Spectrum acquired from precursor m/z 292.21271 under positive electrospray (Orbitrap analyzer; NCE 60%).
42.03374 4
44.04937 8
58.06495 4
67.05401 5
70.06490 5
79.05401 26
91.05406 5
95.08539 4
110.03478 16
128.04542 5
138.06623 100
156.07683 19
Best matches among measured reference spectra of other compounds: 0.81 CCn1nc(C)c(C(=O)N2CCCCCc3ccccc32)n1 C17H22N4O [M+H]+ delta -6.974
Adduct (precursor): [M+H]+
Chemical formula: C15H25N5O
Substructure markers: 70.06490 = pyrrolinium (proline/pyrrolidine immonium)
functional_groups: amide; tertiary amine; piperidine; pyrrolidine
Top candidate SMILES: CCn1nc(C)c(C(=O)N2CCC3(CCCN3C)CC2)n1
